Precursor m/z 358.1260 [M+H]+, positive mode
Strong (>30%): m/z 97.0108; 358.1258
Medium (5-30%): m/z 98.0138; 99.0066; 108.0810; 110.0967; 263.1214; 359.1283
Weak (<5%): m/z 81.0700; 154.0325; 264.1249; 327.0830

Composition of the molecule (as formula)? C15H23N3O3S2. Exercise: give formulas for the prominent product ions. 327.0830 C14H19N2O3S2+, 263.1214 C14H19N2OS+, 154.0325 C7H8NOS+, 110.0967 C7H12N+, 108.0810 C7H10N+, 97.0108 C5H5S+. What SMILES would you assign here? CNS(=O)(=O)CC(=O)N(Cc1ccsc1)C1CC12CCNCC2. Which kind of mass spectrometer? Bruker timsTOF Pro 2. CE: 20/40/60 eV combined. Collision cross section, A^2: 178.1.
